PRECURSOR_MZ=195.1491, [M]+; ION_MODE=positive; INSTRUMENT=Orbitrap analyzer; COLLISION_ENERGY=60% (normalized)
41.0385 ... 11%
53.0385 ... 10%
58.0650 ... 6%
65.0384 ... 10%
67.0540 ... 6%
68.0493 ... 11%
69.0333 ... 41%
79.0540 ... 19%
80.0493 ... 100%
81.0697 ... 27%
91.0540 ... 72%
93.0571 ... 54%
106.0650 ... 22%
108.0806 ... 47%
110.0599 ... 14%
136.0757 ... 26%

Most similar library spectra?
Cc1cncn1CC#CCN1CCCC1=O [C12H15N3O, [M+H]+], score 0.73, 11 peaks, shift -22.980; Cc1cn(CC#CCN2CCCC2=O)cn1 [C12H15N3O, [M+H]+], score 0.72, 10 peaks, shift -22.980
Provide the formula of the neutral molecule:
C11H19N2O+
Chemical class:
N-alkylpyrrolidines
Canonical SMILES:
C[N+](C)(C)CC#CCN1CCCC1=O
Compound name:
Oxotremorine M
